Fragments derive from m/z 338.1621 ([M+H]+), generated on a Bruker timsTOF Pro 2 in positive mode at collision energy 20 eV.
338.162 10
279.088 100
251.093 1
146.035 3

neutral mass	337.1539
candidate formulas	C15H20FN5O3 (-0.6 ppm), C10H21ClFN9O (+2.0 ppm), C17H24ClN3O2 (-2.6 ppm), C18H19N5O2 (+2.8 ppm); 36 CHNOPSFCl formulas within 10 ppm
formula	C18H19N5O2
fragments	279.088 C15H11N4O2+, 146.035 C7H4N3O+
rdbe	12
smiles	CC(C)NC(=O)c1cc(NC(=O)c2cn3cccnc3n2)ccc1C
